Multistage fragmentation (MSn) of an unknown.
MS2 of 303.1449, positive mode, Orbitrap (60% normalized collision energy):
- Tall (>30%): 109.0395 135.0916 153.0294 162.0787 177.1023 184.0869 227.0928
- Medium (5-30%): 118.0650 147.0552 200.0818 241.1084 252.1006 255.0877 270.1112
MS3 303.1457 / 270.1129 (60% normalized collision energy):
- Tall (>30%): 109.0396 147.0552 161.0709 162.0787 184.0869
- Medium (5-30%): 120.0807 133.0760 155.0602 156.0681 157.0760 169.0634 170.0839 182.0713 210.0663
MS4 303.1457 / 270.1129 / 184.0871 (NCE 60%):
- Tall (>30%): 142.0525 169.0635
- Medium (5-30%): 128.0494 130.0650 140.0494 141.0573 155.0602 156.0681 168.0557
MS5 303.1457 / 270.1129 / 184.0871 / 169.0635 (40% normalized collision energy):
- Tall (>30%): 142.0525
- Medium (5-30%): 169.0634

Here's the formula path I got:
C15H19N4O3+, minus CH5O gives C14H14N4O2+, minus C3H4NO2 gives C11H10N3+, minus CH3 gives C10H7N3+
Which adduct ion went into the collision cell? [M+H]+
Deduce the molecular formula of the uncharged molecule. C15H18N4O3
Structure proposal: Cc1c(NC(=O)c2c(C(=O)O)cnn2C)cccc1N(C)C
